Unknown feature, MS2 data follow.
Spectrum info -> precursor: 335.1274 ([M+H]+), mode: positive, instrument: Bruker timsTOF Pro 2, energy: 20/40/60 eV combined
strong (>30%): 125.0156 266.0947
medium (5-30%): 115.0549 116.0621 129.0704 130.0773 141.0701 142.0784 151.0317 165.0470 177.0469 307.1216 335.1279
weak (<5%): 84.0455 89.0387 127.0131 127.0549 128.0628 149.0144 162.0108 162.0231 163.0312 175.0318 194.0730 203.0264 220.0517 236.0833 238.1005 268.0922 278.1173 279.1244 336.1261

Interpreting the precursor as [M+H]+ gives M = 335.1274 - 1.0073, i.e. 334.1201 Da.
formula_candidates=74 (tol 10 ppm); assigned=C16H19ClN4O2; error=+1.4 ppm; rdbe=9
Product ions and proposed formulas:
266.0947 C14H17ClNO2+, loss of C2H3N3
177.0469 C11H10Cl+, loss of C5H10N4O2
165.0470 C10H10Cl+, loss of C6H10N4O2
151.0317 C9H8Cl+, loss of C7H12N4O2
142.0784 C11H10+, loss of C5H10ClN4O2
141.0701 C11H9+, loss of C5H11ClN4O2
125.0156 C7H6Cl+, loss of C9H14N4O2; chlorobenzyl
Cleaved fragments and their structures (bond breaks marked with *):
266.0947 *CCC(=O)N1CC(CO)C(c2ccc(Cl)cc2)C1
125.0156 *C(*)c1ccc(Cl)cc1
Structure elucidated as O=C(CCn1ccnn1)N1CC(CO)C(c2ccc(Cl)cc2)C1; its formula is C16H19ClN4O2.
